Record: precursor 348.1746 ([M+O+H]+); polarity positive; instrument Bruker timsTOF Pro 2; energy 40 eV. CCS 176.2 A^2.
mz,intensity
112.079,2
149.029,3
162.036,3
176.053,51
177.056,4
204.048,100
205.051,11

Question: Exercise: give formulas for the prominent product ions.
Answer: 204.048 C11H10NOS+, 176.053 C10H10NS+, 149.029 C8H7NS+
Question: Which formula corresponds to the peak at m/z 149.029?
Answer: C8H7NS+
Question: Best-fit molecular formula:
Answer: C18H25N3OS
Question: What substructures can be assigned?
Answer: amide; tertiary amine; benzene ring; piperidine; thiazole
Question: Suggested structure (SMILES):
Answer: CN(C)C1CCN(C(=O)CCCc2nc3ccccc3s2)CC1
Question: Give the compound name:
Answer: 4-(1,3-benzothiazol-2-yl)-1-[4-(dimethylamino)piperidin-1-yl]butan-1-one
